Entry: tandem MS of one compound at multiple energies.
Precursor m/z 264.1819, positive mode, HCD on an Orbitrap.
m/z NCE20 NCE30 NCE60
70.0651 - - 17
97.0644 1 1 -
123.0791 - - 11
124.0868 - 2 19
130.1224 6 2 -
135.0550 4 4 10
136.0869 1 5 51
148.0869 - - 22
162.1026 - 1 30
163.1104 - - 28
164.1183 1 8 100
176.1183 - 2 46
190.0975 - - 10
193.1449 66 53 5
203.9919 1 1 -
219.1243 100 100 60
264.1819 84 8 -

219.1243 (C11H15N4O+) is most intense at low collision energy but is overtaken by 164.1183 (C9H14N3+) at high collision energy.
Q: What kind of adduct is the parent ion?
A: [M+H]+
Q: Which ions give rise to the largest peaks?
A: 219.1243 C11H15N4O+, 193.1449 C10H17N4+, 190.0975 C10H12N3O+, 176.1183 C10H14N3+, 164.1183 C9H14N3+, 163.1104 C9H13N3+, 162.1026 C9H12N3+, 148.0869 C8H10N3+
Q: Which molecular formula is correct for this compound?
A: C13H21N5O
Q: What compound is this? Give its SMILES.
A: CCNC(=O)N1CCCC(c2nnc3n2CCC3)C1
